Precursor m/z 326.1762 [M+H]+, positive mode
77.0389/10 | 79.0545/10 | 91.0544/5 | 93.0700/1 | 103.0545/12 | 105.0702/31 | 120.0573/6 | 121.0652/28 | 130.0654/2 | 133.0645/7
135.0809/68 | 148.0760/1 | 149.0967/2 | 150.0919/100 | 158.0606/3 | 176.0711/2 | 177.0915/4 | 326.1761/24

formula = C20H23NO3
smiles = COc1cccc(C(C)CC(=O)N2CCc3ccc(O)cc3C2)c1
instrument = Bruker timsTOF Pro 2
collision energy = stepped 20/40/60 eV
ccs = 181.1
